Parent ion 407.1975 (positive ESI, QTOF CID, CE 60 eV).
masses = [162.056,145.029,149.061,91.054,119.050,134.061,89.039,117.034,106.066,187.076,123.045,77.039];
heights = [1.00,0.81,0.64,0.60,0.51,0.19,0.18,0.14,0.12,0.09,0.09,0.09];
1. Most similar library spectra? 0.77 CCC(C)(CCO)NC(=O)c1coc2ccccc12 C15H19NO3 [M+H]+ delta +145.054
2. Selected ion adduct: [M+H]+
3. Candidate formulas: C11H32Cl2N10S (-1.7 ppm), C14H27FN8O3S (-2.1 ppm), C24H26N2O4 (+2.4 ppm), C23H29F2O2P (+7.1 ppm), C11H26ClF3N10O (-7.2 ppm); 118 CHNOPSFCl formulas within 10 ppm
4. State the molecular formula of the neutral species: C24H26N2O4
5. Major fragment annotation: 162.056 C9H8NO2+, 149.061 C9H9O2+, 145.029 C9H5O2+, 134.061 C8H8NO+, 119.050 C8H7O+, 117.034 C8H5O+, 91.054 C7H7+, 89.039 C7H5+
6. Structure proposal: NC(=O)Cc1ccc(C(=O)N2Cc3cc4c(cc3C3(CCCC3)C2)OCCO4)cc1
